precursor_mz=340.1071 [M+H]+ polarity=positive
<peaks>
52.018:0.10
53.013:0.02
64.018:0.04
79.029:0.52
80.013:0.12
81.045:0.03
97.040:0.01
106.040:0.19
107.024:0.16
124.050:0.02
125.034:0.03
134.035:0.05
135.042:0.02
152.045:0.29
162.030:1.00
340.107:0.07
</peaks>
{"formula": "C13H17N5O4S", "smiles": "CC1CN(C(=O)c2cnc3[nH]c(=O)[nH]c3c2)CCN1S(C)(=O)=O", "instrument": "Orbitrap ID-X, MSn scans merged into one pseudo-MS2", "collision_energy": "merged NCE 20/30/40/60"}
